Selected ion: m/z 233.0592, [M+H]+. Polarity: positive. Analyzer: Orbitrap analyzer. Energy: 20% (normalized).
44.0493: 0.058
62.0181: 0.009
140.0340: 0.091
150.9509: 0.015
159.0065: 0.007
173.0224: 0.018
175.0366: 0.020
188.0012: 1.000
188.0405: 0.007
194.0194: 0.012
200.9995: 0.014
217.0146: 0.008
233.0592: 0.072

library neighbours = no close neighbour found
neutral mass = 232.0518
formula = C8H12N2O4S
rdbe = 4
smiles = CN(C)S(=O)(=O)c1cc(C(=O)O)n(C)c1
